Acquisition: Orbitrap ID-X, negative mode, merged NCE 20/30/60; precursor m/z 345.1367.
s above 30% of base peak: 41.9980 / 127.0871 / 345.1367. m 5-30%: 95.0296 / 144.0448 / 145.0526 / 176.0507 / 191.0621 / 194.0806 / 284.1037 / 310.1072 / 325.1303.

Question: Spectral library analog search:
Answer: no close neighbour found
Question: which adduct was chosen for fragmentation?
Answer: [M-H]-
Question: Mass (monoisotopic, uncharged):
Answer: 346.1441
Question: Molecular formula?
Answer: C17H19FN4O3
Question: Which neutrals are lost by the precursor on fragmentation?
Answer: FH (hydrogen fluoride) to 325.1303
Question: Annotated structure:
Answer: c1(NC(=O)N2CC(=O)N(C)C(C)C2)noc(-c2ccccc2F)c1C
